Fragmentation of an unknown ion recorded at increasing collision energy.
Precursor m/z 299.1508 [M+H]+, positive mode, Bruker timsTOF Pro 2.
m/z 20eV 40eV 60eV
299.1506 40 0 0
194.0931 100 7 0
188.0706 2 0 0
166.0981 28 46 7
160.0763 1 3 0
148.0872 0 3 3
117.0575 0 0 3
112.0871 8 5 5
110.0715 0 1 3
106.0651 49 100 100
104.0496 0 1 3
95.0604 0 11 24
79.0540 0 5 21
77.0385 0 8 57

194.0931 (C9H12N3O2+) is most intense at low collision energy but is overtaken by 106.0651 (C7H8N+) at high collision energy.
- List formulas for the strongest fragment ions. 194.0931 C9H12N3O2+, 166.0981 C8H12N3O+, 106.0651 C7H8N+, 95.0604 C5H7N2+, 79.0540 C6H7+, 77.0385 C6H5+
- Proposed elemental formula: C16H18N4O2
- Annotated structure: Cc1n[nH]c(C)c1NC(=O)C1CC(=O)N(c2ccccc2)C1
